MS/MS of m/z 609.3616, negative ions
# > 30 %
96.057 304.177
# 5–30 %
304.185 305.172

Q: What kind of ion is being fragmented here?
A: [2M-H]-
Q: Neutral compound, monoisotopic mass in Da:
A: 305.1852
Q: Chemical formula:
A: C15H23N5O2
Q: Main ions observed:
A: 304.177 C15H22N5O2-; 96.057 C4H6N3-
Q: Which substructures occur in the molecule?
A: amide
Q: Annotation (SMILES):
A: Cc1n[nH]c(CC(=O)NC2CC(NC(=O)C3CCCC3)C2)n1
Q: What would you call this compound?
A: N-[(1r,3r)-3-[2-(3-methyl-1H-1,2,4-triazol-5-yl)acetamido]cyclobutyl]cyclopentanecarboxamide
Q: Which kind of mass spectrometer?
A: Bruker timsTOF Pro 2
Q: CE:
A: stepped 20/40/60 eV
Q: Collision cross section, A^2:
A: 251.8
